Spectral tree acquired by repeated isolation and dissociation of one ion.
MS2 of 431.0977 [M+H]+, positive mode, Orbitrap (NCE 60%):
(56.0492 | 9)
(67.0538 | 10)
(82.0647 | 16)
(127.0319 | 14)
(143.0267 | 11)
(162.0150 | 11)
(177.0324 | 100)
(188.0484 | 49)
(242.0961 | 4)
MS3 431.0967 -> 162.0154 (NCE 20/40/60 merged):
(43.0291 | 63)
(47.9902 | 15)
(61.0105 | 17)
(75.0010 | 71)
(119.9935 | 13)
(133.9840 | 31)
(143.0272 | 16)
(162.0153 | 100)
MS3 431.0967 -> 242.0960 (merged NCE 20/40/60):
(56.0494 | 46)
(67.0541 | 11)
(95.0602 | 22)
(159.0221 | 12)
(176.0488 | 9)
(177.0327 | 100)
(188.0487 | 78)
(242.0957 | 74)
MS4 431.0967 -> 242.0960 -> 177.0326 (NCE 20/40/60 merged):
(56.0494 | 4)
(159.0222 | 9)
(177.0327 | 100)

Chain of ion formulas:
C15H23N6O3S3+ -(C11H15N3O3S)-> C4H8N3S2+
C15H23N6O3S3+ -(C5H7N3OS2)-> C10H16N3O2S+
Formula	C15H22N6O3S3
Smiles	CCSc1nnc(NC(=O)C2CCN(S(=O)(=O)c3cn(CC)cn3)CC2)s1
Name	1-[(1-ETHYL-1H-IMIDAZOL-4-YL)SULFONYL]-N-[5-(ETHYLSULFANYL)-1,3,4-THIADIAZOL-2-YL]PIPERIDINE-4-CARBOXAMIDE
